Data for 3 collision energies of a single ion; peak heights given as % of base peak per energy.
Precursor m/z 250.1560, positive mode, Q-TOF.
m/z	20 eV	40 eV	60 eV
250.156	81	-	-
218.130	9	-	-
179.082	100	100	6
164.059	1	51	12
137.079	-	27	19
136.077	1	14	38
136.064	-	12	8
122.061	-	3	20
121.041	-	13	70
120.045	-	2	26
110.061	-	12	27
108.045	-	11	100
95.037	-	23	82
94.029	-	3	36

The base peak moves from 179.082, C9H11N2O2+, at the lowest energy to 108.045, C6H6NO+, at the highest.
- Ion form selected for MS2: [M+H]+
- Identify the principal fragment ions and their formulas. 179.082 C9H11N2O2+, 164.059 C8H8N2O2+, 136.077 C8H10NO+, 136.064 C7H8N2O+, 122.061 C7H8NO+, 120.045 C7H6NO+, 110.061 C6H8NO+, 108.045 C6H6NO+
- Assigned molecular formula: C13H19N3O2
- Give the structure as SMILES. COc1cnccc1C(C)NC(=O)N1CCCC1
- What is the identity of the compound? N-[1-(3-methoxypyridin-4-yl)ethyl]pyrrolidine-1-carboxamide
